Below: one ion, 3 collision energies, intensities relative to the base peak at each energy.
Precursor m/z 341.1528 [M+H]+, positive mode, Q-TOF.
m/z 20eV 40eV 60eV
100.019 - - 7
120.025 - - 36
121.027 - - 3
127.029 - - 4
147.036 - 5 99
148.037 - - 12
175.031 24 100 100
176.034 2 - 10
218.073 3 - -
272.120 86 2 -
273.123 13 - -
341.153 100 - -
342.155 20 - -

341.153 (C17H18FN6O+) dominates at low energy and 175.031 (C9H4FN2O+) at high energy.
Based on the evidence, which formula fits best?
C17H17FN6O
SMILES:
O=C(c1cc2nccnc2cc1F)N1CCCC(Cn2cncn2)C1
